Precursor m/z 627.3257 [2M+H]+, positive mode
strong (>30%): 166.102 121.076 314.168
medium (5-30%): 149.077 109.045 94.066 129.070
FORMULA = C18H20FN3O
FRAGMENTS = 166.102 C10H13FN+; 149.077 C10H10F+; 121.076 C7H9N2+
RDBE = 10
SMILES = O=C(C1CCc2[nH]ncc2C1)N1CC(Cc2ccccc2F)C1
INSTRUMENT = Bruker timsTOF Pro 2
COLLISION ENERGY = 60 eV
CCS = 256.3
